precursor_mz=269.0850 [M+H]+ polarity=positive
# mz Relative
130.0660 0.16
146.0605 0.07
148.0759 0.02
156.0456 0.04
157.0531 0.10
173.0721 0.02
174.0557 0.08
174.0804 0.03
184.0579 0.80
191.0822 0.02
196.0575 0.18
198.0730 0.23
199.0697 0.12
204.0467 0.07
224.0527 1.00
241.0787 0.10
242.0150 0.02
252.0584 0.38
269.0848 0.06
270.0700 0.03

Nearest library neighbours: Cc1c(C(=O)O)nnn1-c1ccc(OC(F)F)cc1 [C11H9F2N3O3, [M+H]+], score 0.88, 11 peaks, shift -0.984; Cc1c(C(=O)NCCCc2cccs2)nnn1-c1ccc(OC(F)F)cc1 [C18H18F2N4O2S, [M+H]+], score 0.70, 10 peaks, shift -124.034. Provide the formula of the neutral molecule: C11H10F2N4O2. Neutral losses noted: H3N (ammonia) to 252.0584. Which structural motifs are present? amide; benzene ring. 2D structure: Cc1c(C(N)=O)nnn1-c1ccc(OC(F)F)cc1. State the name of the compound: 1-[4-(difluoromethoxy)phenyl]-5-methyl-1H-1,2,3-triazole-4-carboxamide. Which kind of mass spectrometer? Bruker timsTOF Pro 2. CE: 20 eV.
